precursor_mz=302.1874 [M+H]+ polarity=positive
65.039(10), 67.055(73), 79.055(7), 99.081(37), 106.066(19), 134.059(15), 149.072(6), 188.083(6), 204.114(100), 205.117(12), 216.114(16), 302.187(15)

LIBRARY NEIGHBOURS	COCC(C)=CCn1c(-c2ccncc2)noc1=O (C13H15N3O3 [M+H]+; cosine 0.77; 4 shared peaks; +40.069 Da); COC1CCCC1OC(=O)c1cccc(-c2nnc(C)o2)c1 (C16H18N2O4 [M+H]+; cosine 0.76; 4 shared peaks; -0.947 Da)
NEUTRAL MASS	301.1790
FORMULA	C17H23N3O2
FRAGMENTS	216.114 C12H14N3O+; 204.114 C11H14N3O+; 106.066 C7H8N+; 99.081 C6H11O+; 67.055 C5H7+
SMILES	CCc1noc(-c2ccc(C)c(NC(COC)C3CC3)c2)n1
NAME	N-(1-cyclopropyl-2-methoxyethyl)-5-(3-ethyl-1,2,4-oxadiazol-5-yl)-2-methylaniline
INSTRUMENT	Bruker timsTOF Pro 2
COLLISION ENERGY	20/40/60 eV combined
CCS	178.0
